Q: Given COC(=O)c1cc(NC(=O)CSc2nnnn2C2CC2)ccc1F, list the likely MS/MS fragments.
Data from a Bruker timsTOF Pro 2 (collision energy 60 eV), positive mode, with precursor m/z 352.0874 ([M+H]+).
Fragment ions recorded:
mass & RA & assignment \\
71.9900 & 143 & C2H2NS+ \\
95.0295 & 167 & C6H4F+ \\
108.0246 & 347 & C6H3FN+ \\
110.0400 & 249 & C6H5FN+ \\
112.9859 & 274 &  \\
122.0404 & 1000 & C7H5FN+ \\
123.0478 & 397 &  \\
138.0353 & 314 & C7H5FNO+ \\
139.9968 & 467 &  \\
140.9811 & 894 &  \\
150.0350 & 285 & C8H5FNO+ \\
154.0125 & 568 & C7H5FNS+ \\
164.0148 & 452 & C8H3FNO2+ \\
167.9923 & 302 &  \\
168.9993 & 448 &  \\
182.0619 & 253 & C9H9FNO2+ \\
